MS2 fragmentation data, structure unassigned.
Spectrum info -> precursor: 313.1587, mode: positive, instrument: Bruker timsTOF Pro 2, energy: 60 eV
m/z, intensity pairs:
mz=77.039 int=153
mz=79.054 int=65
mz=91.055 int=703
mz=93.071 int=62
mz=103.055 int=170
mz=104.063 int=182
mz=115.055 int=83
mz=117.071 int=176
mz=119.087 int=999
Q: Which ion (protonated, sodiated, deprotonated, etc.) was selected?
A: [M+H]+
Q: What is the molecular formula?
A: C15H24N2O3S
Q: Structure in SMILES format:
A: Cc1cccc(CNCCS(=O)(=O)N2CCOCC2)c1C
